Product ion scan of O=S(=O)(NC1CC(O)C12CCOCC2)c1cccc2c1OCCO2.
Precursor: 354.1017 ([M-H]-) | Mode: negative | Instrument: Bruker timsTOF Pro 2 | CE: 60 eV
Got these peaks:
# intense (> 30 %)
135.0452
# moderate (5–30 %)
91.0191,92.0269,108.0222,109.0298,121.0302,122.0240
# faint (≤ 5 %)
77.9654
